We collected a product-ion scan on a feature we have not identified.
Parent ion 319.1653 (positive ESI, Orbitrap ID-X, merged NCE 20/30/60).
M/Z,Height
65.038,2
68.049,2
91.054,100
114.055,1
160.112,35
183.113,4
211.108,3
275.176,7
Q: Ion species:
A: [M+H]+
Q: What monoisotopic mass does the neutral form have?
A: 318.1580
Q: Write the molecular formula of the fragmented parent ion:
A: C17H23N2O4+
Q: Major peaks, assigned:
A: 275.176 C16H23N2O2+; 183.113 C9H15N2O2+; 160.112 C11H14N+; 91.054 C7H7+
Q: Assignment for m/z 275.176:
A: C16H23N2O2+
Q: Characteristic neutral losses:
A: CO2 (carbon dioxide) to 275.176
Q: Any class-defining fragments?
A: 91.054 = benzyl/tropylium
Q: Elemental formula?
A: C17H22N2O4
Q: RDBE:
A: 8
Q: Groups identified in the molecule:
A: amide; carbamate; benzene ring; morpholine; pyrrolidine
Q: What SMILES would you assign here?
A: O=C(C1CCCN1C(=O)OCc1ccccc1)N1CCOCC1
